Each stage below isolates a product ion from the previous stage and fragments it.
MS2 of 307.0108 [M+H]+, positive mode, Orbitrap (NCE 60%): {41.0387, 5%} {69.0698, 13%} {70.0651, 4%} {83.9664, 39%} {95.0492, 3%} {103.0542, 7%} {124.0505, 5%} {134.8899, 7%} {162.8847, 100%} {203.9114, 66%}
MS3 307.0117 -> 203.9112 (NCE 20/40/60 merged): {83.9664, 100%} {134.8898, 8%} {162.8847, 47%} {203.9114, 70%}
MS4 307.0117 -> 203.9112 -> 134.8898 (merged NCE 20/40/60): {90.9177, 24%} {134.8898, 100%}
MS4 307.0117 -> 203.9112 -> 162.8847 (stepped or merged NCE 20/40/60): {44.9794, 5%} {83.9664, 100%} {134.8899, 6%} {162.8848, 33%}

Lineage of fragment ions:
C10H16BrN2O2S+ -(C5H13NO)-> C5H3BrNOS+ -(C2H3N)-> C3BrOS+
1. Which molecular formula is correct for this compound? C10H15BrN2O2S
2. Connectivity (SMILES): Cc1nsc(Br)c1C(=O)NC(C)CC(C)O
